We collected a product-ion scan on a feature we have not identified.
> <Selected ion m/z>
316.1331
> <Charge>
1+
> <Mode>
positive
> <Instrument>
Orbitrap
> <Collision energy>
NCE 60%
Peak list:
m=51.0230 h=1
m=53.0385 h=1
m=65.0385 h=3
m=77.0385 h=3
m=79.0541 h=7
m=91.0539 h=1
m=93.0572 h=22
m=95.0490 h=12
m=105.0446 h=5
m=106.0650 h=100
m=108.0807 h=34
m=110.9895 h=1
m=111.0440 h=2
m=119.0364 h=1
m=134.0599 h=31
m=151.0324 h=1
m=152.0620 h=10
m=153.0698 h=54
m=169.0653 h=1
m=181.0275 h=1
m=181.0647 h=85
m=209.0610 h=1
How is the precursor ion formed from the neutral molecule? [M+H]+. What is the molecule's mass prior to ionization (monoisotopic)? 315.1259. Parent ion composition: C21H18NO2+. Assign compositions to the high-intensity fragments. 181.0647 C13H9O+, 153.0698 C12H9+, 106.0650 C7H8N+. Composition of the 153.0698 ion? C12H9+. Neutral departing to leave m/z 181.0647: C8H9NO. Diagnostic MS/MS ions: 77.0385 = phenyl. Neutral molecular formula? C21H17NO2. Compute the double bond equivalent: 14. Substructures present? amide; benzene ring; furan. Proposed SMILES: CN(C(=O)Cc1coc2ccc3ccccc3c12)c1ccccc1.
